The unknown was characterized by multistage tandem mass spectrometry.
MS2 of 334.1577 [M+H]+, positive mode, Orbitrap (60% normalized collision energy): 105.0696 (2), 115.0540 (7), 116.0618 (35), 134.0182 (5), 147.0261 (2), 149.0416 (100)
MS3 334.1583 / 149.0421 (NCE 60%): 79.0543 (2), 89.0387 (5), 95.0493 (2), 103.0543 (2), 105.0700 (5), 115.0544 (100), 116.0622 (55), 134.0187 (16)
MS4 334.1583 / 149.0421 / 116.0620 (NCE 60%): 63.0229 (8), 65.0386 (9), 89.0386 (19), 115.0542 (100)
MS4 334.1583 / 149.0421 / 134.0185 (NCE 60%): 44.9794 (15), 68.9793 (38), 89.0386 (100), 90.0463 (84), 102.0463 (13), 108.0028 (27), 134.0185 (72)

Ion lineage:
C17H24N3O2S+, minus C8H15N3O2 gives C9H9S+, minus HS gives C9H8+
C17H24N3O2S+, minus C8H15N3O2 gives C9H9S+, minus CH3 gives C8H6S+
1. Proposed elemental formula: C17H23N3O2S
2. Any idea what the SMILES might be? NC(=O)NCC1CCCN(C(=O)C2CCSc3ccccc32)C1
